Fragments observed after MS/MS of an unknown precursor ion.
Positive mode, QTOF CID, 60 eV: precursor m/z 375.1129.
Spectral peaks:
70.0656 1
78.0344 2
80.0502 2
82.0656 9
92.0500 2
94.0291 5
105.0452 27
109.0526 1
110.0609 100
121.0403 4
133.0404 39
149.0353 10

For [M+H]+ the neutral molecule weighs 375.1129 - 1.0073 = 374.1056.
Filtering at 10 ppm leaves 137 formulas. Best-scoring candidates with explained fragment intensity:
C10H18N10O2S2 +0.2 ppm, 100%
C25H14N2O2 +0.3 ppm, 100%
C18H14N8S -1.6 ppm, 100%
C17H18N4O4S +2.0 ppm, 100%
Fragment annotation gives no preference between C17H18N4O4S and C25H14N2O2; C17H18N4O4S is the formula (+2.0 ppm, RDBE 11).
Formulas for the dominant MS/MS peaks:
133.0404 C7H5N2O+, loss of C10H14N2O3S
110.0609 C6H8NO+, loss of C11H11N3O3S
105.0452 C6H5N2+, loss of C11H14N2O4S
94.0291 C5H4NO+, loss of C12H15N3O3S
82.0656 C5H8N+, loss of C12H11N3O4S
Fragmentation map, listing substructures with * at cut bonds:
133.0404 *c1ccc2[nH]c(=O)[nH]c2c1
110.0609 *Oc1ccc(C)nc1
94.0291 *Oc1ccc(*)nc1
Spectrum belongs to 5-({3-[(6-methylpyridin-3-yl)oxy]pyrrolidin-1-yl}sulfonyl)-2,3-dihydro-1H-1,3-benzodiazol-2-one (C17H18N4O4S); structure given as Cc1ccc(OC2CCN(S(=O)(=O)c3ccc4[nH]c(=O)[nH]c4c3)C2)cn1.
